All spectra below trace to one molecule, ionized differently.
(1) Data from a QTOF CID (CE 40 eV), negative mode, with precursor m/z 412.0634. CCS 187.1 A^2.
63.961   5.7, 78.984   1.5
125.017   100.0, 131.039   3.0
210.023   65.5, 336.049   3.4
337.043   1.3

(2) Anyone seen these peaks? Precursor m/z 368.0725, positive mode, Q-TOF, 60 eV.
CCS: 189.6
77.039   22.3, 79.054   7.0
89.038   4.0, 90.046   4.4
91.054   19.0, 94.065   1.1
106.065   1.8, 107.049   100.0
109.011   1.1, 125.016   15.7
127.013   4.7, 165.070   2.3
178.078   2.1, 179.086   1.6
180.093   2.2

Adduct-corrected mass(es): 367.0652 from 412.0634 as [M+HCOO]-, 367.0652 from 368.0725 as [M+H]+.
{"formula": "C17H18ClNO4S", "fragments": "from the [M+HCOO]- precursor, 336.049 C16H15ClNO3S-, 210.023 C9H8NO3S-, 125.017 C7H6Cl-, 63.961 O2S-", "smiles": "O=C(Cc1ccccc1Cl)NCc1ccc(S(=O)(=O)CCO)cc1", "name": "2-(2-chlorophenyl)-N-{[4-(2-hydroxyethanesulfonyl)phenyl]methyl}acetamide"}
